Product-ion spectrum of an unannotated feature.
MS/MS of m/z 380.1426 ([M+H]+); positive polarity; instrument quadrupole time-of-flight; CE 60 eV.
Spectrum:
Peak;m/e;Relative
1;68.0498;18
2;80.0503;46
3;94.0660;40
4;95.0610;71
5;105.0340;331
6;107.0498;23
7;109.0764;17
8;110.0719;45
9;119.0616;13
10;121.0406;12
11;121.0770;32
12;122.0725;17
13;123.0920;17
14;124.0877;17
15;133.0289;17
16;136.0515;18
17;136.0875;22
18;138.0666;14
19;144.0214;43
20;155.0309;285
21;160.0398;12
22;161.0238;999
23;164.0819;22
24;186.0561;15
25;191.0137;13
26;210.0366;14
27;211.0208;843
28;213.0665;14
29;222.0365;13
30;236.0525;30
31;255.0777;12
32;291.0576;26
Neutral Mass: 379.1344
Precursor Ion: C18H20F2N3O4+
Fragments: 211.0208 C10H5F2O3+; 161.0238 C9H5O3+; 105.0340 C7H5O+
Formula: C18H19F2N3O4
Rdbe: 10
Groups: amide; methoxy; benzene ring; furan; pyrazole
Smiles: COCCn1nc(C)c(NC(=O)c2cc3ccc(OC(F)F)cc3o2)c1C
Name: 6-(difluoromethoxy)-N-[1-(2-methoxyethyl)-3,5-dimethyl-1H-pyrazol-4-yl]-1-benzofuran-2-carboxamide
